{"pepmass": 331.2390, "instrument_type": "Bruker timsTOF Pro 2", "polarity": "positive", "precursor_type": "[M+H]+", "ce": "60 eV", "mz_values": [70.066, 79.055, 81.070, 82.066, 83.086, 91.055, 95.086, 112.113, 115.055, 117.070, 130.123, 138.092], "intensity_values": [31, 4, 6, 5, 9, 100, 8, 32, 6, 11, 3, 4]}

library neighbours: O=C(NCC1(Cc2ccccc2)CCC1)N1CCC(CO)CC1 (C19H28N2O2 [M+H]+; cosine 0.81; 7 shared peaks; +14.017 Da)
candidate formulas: C20H30N2O2 (+3.0 ppm), C15H31ClN6 (+5.6 ppm), C13H27FN8O (+7.7 ppm), C15H28F2N6 (-8.0 ppm); 13 CHNOPSFCl formulas within 10 ppm
formula: C20H30N2O2
groups: alcohol; urea; benzene ring; piperidine
name: 4-hydroxy-3,3-dimethyl-N-(3-phenylcyclohexyl)piperidine-1-carboxamide
smiles: CC1(C)CN(C(=O)NC2CCCC(c3ccccc3)C2)CCC1O
